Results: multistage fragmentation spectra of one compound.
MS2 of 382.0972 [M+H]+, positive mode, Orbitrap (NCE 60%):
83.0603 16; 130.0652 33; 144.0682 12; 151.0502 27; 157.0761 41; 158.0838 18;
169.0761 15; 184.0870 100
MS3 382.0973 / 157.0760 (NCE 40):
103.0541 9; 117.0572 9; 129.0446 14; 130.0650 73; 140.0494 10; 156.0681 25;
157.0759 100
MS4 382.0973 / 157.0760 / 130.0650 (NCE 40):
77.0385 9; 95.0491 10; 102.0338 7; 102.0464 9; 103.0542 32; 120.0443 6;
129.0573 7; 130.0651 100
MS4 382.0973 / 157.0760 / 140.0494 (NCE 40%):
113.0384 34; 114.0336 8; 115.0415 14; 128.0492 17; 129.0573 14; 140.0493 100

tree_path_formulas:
C18H16N5O3S+, minus C8H7N3O3S gives C10H9N2+, minus CHN gives C9H8N+
C18H16N5O3S+, minus C8H7N3O3S gives C10H9N2+, minus H3N gives C10H6N+
1. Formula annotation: C18H15N5O3S
2. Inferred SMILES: c12cc(S(=O)(=O)N3Cc4cnn(-c5ccccc5)c4C3)ccc1[nH]c(=O)[nH]2
